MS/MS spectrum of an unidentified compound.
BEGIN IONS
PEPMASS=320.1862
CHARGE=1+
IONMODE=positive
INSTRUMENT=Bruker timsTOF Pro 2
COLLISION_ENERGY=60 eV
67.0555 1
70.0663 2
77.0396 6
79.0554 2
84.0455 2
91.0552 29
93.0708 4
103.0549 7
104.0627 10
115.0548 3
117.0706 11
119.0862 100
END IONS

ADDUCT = [M+H]+
FORMULA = C18H25NO4
SMILES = Cc1ccc(C)c(CC(=O)N(CCC(=O)O)C2CCOCC2)c1
